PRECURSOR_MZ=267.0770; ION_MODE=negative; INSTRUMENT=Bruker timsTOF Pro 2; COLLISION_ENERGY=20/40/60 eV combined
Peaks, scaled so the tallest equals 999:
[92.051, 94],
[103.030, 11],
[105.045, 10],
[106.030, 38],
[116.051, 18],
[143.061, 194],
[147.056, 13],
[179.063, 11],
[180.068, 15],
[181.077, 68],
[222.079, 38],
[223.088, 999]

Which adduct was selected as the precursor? [M-H]-
Neutral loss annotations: CO2 (carbon dioxide) to 223.088
Formula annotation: C15H12N2O3
Structure, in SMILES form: Cc1ccc(-c2nn(-c3ccccc3)cc2C(=O)O)o1
Identify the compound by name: 3-(5-methylfuran-2-yl)-1-phenyl-1H-pyrazole-4-carboxylic acid
